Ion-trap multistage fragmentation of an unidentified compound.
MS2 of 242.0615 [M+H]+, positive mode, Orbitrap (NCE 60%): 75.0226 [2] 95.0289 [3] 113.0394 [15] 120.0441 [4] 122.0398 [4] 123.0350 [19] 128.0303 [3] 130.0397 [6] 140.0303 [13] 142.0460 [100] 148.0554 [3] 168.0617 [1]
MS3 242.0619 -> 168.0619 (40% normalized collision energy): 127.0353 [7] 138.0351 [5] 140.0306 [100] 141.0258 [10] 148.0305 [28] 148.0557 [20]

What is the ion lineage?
C11H10F2NO3+ -(C2H2O3)-> C9H8F2N+
Candidate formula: C11H9F2NO3
Proposed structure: O=C(O)C1CC(=O)N(c2c(F)cccc2F)C1
